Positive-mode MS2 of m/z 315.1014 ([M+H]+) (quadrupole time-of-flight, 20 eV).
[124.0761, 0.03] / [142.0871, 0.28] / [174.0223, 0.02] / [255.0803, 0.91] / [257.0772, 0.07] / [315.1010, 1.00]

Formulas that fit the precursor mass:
C13H18N2O5S (+1.5 ppm), C11H12F6N4 (-7.9 ppm), C12H19N4O2PS (-8.0 ppm), C19H11FN4 (-8.4 ppm); 62 CHNOPSFCl formulas within 10 ppm
Elemental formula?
C13H18N2O5S
Annotated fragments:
255.0803 C11H15N2O3S+; 142.0871 C7H12NO2+
Neutral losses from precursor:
C2H4O2 (acetic acid) to 255.0803
Connectivity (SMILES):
COc1cncc(S(=O)(=O)N2CCCCC2CC(=O)O)c1
